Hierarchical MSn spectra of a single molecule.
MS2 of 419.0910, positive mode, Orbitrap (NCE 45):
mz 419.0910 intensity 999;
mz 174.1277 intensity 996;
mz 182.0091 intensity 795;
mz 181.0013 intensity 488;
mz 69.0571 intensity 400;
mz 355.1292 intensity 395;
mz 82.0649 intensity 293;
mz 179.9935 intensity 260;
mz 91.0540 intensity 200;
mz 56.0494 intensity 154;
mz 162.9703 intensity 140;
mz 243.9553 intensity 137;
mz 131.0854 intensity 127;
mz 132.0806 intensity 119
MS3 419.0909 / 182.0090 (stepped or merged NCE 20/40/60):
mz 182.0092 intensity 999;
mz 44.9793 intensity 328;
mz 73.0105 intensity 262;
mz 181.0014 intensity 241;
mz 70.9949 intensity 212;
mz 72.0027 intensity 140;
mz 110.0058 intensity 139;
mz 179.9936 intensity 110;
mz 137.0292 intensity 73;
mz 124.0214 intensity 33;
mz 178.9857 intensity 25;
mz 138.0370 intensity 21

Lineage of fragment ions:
C20H23N2O2S3+, minus C12H15NO2S gives C8H8NS2+
adduct: [M+H]+
formula: C20H22N2O2S3
smiles: Cc1csc(-c2csc(S(=O)(=O)N3CCC(Cc4ccccc4)CC3)c2)n1
name: 4-BENZYL-1-{[4-(4-METHYL-1,3-THIAZOL-2-YL)THIOPHEN-2-YL]SULFONYL}PIPERIDINE
